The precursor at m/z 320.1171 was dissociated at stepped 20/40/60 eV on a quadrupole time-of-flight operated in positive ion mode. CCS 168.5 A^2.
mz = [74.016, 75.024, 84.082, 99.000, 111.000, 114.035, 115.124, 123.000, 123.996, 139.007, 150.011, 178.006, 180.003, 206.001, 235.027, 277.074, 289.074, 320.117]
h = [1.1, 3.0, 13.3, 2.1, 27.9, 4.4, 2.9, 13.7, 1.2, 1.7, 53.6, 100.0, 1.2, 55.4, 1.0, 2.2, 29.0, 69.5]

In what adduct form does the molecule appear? [M+H]+
So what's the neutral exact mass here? 319.1088
What's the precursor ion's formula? C16H19ClN3O2+
Proposed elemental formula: C16H18ClN3O2
Key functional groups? amide, secondary amine, benzene ring, piperidine, aryl chloride
Candidate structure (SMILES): CNC1CCN(C(=O)c2conc2-c2ccc(Cl)cc2)CC1
Name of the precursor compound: 1-[3-(4-chlorophenyl)-1,2-oxazole-4-carbonyl]-N-methylpiperidin-4-amine
